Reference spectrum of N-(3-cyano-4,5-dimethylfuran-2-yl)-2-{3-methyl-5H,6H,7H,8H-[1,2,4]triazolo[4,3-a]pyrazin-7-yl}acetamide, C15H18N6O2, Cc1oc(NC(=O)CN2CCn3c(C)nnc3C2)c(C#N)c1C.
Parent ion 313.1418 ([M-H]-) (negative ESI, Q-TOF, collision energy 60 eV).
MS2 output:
95.049 43 C6H7O-
96.057 96 C4H6N3-
107.038 31
108.045 47 C6H6NO-
117.045 40 C7H5N2-
118.030 38 C7H4NO-
119.025 79 C6H3N2O-
119.036 22 C5H3N4-
120.033 46
133.040 100 C7H5N2O-
134.049 88
161.035 95 C8H5N2O2-
